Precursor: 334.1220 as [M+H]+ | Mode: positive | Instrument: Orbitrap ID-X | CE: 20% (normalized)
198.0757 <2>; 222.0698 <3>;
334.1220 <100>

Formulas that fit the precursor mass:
C16H19N3O3S (0.0 ppm), C11H22F2NO6P (-1.7 ppm), C9H25ClN5O2PS (-2.4 ppm), C10H22Cl2FN5O2 (+3.8 ppm); 35 CHNOPSFCl formulas within 5 ppm
Which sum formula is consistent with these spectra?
C16H19N3O3S
Key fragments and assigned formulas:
222.0698 C10H12N3OS+
What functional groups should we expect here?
amide; thiazole
Annotation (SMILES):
n1c(NC(=O)c2coc(C3CCOCC3)n2)sc2c1CCCC2
